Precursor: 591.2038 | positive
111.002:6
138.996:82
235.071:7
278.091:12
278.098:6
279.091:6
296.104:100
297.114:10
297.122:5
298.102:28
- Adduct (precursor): [2M+H]+
- Formula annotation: C15H18ClNO3
- Precursor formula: C30H37Cl2N2O6+
- Groups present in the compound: carboxylic acid; amide; benzene ring; piperidine; aryl chloride
- Assigned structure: O=C(O)CCC1CCCN(C(=O)c2ccc(Cl)cc2)C1
- Which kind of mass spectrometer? Bruker timsTOF Pro 2
- Energy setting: 40 eV
- CCS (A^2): 227.8
